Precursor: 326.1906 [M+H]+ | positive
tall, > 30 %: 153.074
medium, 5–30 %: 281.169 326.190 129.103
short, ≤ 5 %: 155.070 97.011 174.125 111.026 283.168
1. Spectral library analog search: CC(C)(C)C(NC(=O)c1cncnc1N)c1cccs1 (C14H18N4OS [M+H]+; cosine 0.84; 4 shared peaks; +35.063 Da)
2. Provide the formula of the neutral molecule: C16H27N3O2S
3. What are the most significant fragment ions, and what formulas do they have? 281.169 C15H25N2OS+, 153.074 C9H13S+, 129.103 C6H13N2O+
4. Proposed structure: CC(C)(C)C(NC(=O)CN(CC(N)=O)C(C)C)c1cccs1
5. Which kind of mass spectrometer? Bruker timsTOF Pro 2
6. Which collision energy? 20 eV
7. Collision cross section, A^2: 181.0
